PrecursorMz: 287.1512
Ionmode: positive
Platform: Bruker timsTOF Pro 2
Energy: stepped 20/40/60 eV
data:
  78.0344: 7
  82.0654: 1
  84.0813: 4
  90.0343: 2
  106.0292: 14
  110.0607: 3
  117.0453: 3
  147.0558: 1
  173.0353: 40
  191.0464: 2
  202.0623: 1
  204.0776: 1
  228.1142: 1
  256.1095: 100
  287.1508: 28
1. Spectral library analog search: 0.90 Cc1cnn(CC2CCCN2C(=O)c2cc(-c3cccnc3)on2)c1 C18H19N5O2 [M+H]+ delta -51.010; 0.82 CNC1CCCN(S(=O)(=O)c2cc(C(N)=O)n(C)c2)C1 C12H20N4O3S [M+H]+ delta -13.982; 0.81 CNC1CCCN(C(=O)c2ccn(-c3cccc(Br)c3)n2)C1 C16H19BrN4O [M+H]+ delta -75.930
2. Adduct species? [M+H]+
3. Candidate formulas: C14H23ClN2O2 (-3.1 ppm), C15H18N4O2 (+3.3 ppm), C15H26OS2 (+4.9 ppm), C11H24ClFN2O3 (-7.1 ppm), C14H22O6 (+8.0 ppm); 22 CHNOPSFCl formulas within 10 ppm
4. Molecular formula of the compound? C15H18N4O2
5. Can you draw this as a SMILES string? N1(C(=O)c2cc(-c3ccncc3)on2)CCCC1CNC
